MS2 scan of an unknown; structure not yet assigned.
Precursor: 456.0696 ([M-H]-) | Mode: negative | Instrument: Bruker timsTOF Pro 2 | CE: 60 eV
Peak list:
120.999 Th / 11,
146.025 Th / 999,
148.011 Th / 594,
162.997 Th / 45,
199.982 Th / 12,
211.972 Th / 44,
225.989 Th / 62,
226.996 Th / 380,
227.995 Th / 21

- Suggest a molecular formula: C21H19N3O5S2
- Structure, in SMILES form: CC(C)C(C(=O)Nc1nc2ccc(S(C)(=O)=O)cc2s1)N1C(=O)c2ccccc2C1=O
